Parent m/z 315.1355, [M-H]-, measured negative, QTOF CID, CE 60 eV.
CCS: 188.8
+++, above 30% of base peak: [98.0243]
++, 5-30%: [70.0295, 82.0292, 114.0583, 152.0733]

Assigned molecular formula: C17H20N2O4. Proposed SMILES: Cc1ccc(N2CC(C(=O)N3CCC(C(=O)O)C3)CC2=O)cc1.
